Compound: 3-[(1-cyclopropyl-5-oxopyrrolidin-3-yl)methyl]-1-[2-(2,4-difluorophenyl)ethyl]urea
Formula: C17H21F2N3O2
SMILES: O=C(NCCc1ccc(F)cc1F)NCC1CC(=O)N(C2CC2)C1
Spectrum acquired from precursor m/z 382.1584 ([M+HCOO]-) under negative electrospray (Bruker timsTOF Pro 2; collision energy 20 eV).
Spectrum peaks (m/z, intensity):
intense (over 30%): m/z 196.110 [C9H14N3O2-] / 382.160 / 136.057 [C8H7FN-]
moderate (5 to 30%): m/z 336.152 [C17H20F2N3O2-] / 316.149
Collision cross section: 188.5
